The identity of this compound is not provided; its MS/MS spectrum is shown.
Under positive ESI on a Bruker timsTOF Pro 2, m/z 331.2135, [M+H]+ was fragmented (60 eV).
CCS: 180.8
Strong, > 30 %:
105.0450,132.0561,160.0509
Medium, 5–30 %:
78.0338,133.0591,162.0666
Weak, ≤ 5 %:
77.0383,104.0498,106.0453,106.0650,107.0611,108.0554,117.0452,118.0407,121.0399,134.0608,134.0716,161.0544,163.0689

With [M+H]+ as the ion type, we get M = 331.2135 - 1.0073 = 330.2062.
19 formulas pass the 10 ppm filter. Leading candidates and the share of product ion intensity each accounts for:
C18H26N4O2 +2.0 ppm, 91%
C16H31N2O3P -3.0 ppm, 79%
C17H31ClN2O2 -3.6 ppm, 68%
C16H25F3N4 +9.4 ppm, 54%
C18H26N4O2 accounts for the largest share of fragment intensity and is selected (+2.0 ppm, RDBE 8).
Main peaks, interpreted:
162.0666 C8H8N3O+, loss of C10H19NO
160.0509 C8H6N3O+, loss of C10H21NO
132.0561 C7H6N3+, loss of C11H21NO2
78.0338 C5H4N+, loss of C13H23N3O2
Identified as C1CC(CN(CC)C(=O)c2cc3cnn(C(C)C)c3nc2C)CO1 (molecular formula C18H26N4O2).
